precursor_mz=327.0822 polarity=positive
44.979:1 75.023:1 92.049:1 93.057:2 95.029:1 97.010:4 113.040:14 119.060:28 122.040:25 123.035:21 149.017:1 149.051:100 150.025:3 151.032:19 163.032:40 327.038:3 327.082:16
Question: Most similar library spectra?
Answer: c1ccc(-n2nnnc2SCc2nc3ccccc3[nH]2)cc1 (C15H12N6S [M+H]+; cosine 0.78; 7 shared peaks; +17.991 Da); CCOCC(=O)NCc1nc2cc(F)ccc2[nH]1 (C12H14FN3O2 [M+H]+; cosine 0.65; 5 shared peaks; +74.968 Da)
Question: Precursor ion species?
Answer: [M+H]+
Question: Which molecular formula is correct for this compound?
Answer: C15H11FN6S
Question: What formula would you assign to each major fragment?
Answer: 163.032 C8H7N2S+; 151.032 C7H7N2S+; 119.060 C7H7N2+
Question: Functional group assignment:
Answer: thioether; benzene ring; imidazole; aryl fluoride
Question: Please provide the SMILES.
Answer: Fc1ccc(-n2nnnc2CSc2nc3ccccc3[nH]2)cc1
Question: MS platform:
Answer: Orbitrap ID-X
Question: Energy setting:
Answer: merged NCE 15/20/60
